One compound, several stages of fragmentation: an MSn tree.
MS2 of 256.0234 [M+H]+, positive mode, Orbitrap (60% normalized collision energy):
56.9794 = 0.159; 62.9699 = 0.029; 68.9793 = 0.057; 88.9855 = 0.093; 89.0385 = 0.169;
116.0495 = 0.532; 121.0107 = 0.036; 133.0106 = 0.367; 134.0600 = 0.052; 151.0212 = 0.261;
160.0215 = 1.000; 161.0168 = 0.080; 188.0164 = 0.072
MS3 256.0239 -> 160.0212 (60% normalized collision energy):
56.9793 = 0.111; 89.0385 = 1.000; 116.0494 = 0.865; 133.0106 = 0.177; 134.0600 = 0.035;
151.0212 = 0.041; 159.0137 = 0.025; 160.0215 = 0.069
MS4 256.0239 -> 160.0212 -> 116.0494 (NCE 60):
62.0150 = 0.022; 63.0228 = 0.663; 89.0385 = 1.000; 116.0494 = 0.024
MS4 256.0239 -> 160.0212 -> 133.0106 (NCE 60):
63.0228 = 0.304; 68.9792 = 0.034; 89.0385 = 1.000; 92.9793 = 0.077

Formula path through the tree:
C11H8F2NO2S+ -(C2H2F2O2)-> C9H6NS+ -(CS)-> C8H6N+
C11H8F2NO2S+ -(C2H2F2O2)-> C9H6NS+ -(CHN)-> C8H5S+
{"formula": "C11H7F2NO2S", "smiles": "O=C(O)c1sc(-c2ccccc2)nc1C(F)F", "name": "4-(difluoromethyl)-2-phenyl-1,3-thiazole-5-carboxylic acid"}
